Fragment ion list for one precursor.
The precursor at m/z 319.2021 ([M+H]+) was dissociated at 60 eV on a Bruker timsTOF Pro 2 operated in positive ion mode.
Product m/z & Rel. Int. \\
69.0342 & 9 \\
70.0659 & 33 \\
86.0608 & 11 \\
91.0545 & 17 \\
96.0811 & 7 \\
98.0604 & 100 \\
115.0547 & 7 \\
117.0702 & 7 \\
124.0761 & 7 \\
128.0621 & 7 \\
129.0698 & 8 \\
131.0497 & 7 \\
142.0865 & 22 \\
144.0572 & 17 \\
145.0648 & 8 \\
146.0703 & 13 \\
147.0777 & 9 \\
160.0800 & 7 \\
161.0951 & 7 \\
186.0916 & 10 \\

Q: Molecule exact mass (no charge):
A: 318.1943
Q: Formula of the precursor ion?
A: C18H27N2O3+
Q: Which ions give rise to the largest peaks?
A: 144.0572 C10H8O+, 142.0865 C7H12NO2+, 98.0604 C5H8NO+, 91.0545 C7H7+, 70.0659 C4H8N+
Q: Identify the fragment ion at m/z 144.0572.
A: C10H8O+
Q: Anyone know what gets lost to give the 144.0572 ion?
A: C8H19N2O2
Q: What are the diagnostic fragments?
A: 91.0545 = benzyl/tropylium, 70.0659 = pyrrolinium (proline/pyrrolidine immonium)
Q: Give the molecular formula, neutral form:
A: C18H26N2O3
Q: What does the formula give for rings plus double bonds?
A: 7
Q: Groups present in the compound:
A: lactam, alcohol, methoxy, tertiary amine, benzene ring
Q: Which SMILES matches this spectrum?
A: COc1cccc2c1CCN(CC(O)CN1CCCC1=O)CC2
